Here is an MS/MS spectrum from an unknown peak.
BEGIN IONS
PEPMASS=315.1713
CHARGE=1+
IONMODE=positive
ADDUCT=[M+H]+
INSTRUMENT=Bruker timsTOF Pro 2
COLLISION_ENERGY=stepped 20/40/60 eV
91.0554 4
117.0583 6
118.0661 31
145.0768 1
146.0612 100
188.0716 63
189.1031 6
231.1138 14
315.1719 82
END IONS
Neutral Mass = 314.1630
Precursor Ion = C18H23N2O3+
Fragments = 231.1138 C13H15N2O2+, 189.1031 C11H13N2O+, 188.0716 C11H10NO2+, 146.0612 C9H8NO+, 118.0661 C8H8N+, 117.0583 C8H7N+, 91.0554 C7H7+
Diagnostic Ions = 91.0554 = benzyl/tropylium
Formula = C18H22N2O3
Rdbe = 9
Groups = amide; benzene ring; morpholine
Smiles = CC(=O)N1CCc2cc(C(=O)N3CCOCC3C3CC3)ccc21
Name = 1-[5-(3-cyclopropylmorpholine-4-carbonyl)-2,3-dihydro-1H-indol-1-yl]ethan-1-one
